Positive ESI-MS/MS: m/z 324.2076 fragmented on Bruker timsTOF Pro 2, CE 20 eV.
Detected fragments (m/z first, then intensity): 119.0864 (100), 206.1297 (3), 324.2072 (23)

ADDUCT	[M+H]+
FORMULA	C20H25N3O
GROUPS	amide, tertiary amine, benzene ring, pyridine
NAME	1-[(2,4-dimethylphenyl)methyl]-4-(pyridine-4-carbonyl)-1,4-diazepane
SMILES	Cc1ccc(CN2CCCN(C(=O)c3ccncc3)CC2)c(C)c1
